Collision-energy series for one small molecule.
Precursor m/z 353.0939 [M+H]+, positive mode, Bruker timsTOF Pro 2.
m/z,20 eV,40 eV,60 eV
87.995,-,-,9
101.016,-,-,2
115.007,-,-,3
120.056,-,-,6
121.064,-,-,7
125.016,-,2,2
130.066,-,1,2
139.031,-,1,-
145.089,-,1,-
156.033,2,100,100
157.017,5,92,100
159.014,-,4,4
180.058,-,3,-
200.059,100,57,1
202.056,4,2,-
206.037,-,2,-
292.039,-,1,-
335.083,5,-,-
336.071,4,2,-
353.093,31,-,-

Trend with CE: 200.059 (C8H11ClN3O+) dominant early, 157.017 (C6H6ClN2O+) dominant late.
1. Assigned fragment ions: 200.059 C8H11ClN3O+, 157.017 C6H6ClN2O+, 156.033 C6H7ClN3+
2. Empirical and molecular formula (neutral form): C16H18Cl2N4O
3. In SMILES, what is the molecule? Cc1c(Cl)c(C(=O)N2CCNCC2c2cccc(Cl)c2)nn1C
